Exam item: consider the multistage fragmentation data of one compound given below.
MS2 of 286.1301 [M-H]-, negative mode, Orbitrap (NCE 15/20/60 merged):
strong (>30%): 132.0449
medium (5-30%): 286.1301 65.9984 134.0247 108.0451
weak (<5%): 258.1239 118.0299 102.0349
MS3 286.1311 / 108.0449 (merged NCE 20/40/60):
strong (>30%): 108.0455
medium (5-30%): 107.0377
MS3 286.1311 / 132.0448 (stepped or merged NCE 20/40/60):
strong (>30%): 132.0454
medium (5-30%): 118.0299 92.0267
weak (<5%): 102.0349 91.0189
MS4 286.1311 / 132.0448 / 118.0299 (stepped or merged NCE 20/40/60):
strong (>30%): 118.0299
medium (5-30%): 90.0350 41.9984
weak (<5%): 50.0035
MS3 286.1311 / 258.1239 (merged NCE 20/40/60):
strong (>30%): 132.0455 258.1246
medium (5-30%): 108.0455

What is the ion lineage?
C14H16N5O2-, minus C8H10N4O gives C6H6NO-
C14H16N5O2-, minus N2 gives C14H16N3O2-
1. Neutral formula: C14H17N5O2
2. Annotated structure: O=C(Nc1ccccc1O)c1cn(C2CCNCC2)nn1
